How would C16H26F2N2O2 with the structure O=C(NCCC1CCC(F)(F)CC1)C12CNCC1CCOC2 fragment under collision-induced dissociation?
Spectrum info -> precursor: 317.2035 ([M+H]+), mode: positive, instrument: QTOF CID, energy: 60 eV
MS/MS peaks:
strong (>30%): 77.040 79.056 82.067 [C5H8N+] 93.058 94.066 97.066 [C6H9O+] 125.060 [C7H9O2+] 126.092 [C7H12NO+]
